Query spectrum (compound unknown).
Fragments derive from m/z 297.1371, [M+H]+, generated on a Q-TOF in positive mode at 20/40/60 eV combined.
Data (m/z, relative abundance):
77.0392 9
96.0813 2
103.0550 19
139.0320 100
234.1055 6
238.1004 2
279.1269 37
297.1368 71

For [M+H]+ the neutral molecule weighs 297.1371 - 1.0073 = 296.1298.
Within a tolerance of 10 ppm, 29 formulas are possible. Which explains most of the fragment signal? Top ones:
C10H18F2N4O4 +0.7 ppm, 84%
C11H22FN2O4P -1.0 ppm, 63%
C15H21ClN2O2 +2.3 ppm, 100%
C14H21N2O3P +2.9 ppm, 43%
Most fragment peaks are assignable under C15H21ClN2O2, so it is kept (+2.3 ppm, RDBE 6).
Proposed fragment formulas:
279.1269 C15H20ClN2O+, loss of water (H2O)
234.1055 C14H17ClN+, loss of CH5NO2
139.0320 C8H8Cl+, loss of C7H14N2O2
103.0550 C8H7+, loss of C7H15ClN2O2
77.0392 C6H5+, loss of C9H17ClN2O2; phenyl
Explained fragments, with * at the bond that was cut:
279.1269 *C1(CC(N)=O)CCCN(Cc2c(C)cccc2Cl)C1
234.1055 *CC1(*)CCCN(Cc2c(C)cccc2Cl)C1
139.0320 *Cc1c(C)cccc1Cl
103.0550 *Cc1c(*)cccc1C
Record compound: 2-{1-[(2-chloro-6-methylphenyl)methyl]-3-hydroxypiperidin-3-yl}acetamide [C15H21ClN2O2] Cc1cccc(Cl)c1CN1CCCC(O)(CC(N)=O)C1
